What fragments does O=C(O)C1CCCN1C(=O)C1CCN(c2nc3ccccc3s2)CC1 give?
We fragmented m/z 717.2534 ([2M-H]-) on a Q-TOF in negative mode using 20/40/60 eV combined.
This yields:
**below 5%** 149.0172 [C7H5N2S-]
**5-30%** 114.0554 [C5H8NO2-]; 314.1333 [C17H20N3OS-]
**above 30% of base peak** 358.1228 [C18H20N3O3S-]
